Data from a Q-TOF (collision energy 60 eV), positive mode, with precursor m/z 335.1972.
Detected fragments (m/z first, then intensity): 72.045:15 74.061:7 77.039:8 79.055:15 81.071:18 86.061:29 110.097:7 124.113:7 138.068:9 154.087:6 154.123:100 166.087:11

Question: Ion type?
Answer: [M+H]+
Question: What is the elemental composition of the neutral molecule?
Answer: C18H26N2O4
Question: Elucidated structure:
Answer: COc1cc(NC(=O)CN2CCOC3CCCCC32)cc(OC)c1
Question: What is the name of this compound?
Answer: N-(3,5-dimethoxyphenyl)-2-(octahydro-2H-1,4-benzoxazin-4-yl)acetamide
